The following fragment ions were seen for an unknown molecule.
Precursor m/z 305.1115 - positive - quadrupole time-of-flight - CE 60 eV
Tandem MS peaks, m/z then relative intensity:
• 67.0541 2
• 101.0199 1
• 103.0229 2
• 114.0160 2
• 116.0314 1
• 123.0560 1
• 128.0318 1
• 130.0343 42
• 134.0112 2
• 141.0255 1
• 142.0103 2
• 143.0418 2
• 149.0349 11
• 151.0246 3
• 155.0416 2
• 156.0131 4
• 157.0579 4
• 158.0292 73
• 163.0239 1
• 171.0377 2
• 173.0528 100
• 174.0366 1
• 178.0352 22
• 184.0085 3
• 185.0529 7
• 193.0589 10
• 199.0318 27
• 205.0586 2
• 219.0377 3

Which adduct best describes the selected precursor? [M+H]+. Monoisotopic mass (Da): 304.1035. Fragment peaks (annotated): 199.0318 C8H5F2N2O2+, 193.0589 C7H8F3N2O+, 178.0352 C6H5F3N2O+, 156.0131 C6H2F2N2O+, 149.0349 C7H5N2O2+. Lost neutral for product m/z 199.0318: C5H11FO. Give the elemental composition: C13H15F3N2O3. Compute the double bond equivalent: 6. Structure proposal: COc1cc(C(F)(F)F)ncc1NC(=O)C1CCCOC1.
